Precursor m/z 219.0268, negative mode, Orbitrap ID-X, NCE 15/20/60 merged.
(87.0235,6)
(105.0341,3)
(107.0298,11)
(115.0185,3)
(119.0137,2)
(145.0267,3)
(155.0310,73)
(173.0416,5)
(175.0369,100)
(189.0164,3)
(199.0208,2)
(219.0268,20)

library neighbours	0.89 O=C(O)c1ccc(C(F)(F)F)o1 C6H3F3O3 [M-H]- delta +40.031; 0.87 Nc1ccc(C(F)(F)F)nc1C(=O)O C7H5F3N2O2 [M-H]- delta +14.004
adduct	[M-H]-
formula	C9H7F3O3
smiles	O=C(O)C(O)c1cccc(C(F)(F)F)c1
name	3-(Trifluoromethyl)mandelic acid
